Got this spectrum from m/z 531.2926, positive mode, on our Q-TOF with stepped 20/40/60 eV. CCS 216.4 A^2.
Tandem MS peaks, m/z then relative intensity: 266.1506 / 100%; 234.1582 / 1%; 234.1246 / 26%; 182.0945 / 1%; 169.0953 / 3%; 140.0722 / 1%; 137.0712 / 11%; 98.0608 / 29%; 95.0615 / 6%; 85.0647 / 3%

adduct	[2M+H]+
formula	C13H19N3O3
fragments	266.1506 C13H20N3O3+, 234.1246 C12H16N3O2+, 137.0712 C7H9N2O+, 98.0608 C5H8NO+, 95.0615 C5H7N2+
groups	lactam, methoxy
smiles	COC1(c2noc(CC3CCCC(=O)N3)n2)CCC1
